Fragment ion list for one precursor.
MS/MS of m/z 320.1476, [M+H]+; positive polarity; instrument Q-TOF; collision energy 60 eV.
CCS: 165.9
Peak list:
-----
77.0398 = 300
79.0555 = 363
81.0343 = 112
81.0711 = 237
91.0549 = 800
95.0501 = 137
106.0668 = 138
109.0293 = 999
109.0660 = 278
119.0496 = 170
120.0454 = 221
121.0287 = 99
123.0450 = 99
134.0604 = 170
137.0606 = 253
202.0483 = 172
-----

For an [M+H]+ ion, the uncharged species has mass 320.1476 - 1.0073 = 319.1403 Da.
Accurate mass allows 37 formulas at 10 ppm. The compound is C15H20F3NO3 (+2.5 ppm, 5 rings plus double bonds).
Key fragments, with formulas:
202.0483 C9H7F3NO+, loss of C6H14O2
134.0604 C8H8NO+, loss of C7H13F3O2
121.0287 C7H5O2+, loss of C8H16F3NO
119.0496 C8H7O+, loss of C7H14F3NO2
81.0711 C6H9+, loss of C9H12F3NO3
The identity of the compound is CC(C)c1ccoc1C(=O)N(CC(F)(F)F)C1CCCOC1, formula C15H20F3NO3.
Chiral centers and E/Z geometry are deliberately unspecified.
